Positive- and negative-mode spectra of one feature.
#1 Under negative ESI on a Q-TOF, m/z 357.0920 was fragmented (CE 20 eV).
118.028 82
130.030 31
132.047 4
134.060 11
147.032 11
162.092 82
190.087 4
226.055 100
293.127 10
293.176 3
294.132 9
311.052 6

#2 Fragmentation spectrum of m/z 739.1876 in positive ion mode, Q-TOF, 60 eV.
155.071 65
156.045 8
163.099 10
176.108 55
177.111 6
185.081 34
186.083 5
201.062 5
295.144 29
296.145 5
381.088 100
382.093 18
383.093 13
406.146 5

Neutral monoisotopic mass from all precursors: 358.0993 from 357.0920 as [M-H]-, 358.0992 from 739.1876 as [2M+Na]+.
Neutral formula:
C18H18N2O4S
Formula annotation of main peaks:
from the [M-H]- precursor, 226.055 C10H12NO3S-, 162.092 C10H12NO-, 134.060 C8H8NO-, 130.030 C8H4NO-, 118.028 C7H4NO-
Structure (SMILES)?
O=S(=O)(Cc1noc2ccccc12)N1CC(CO)Cc2ccccc21
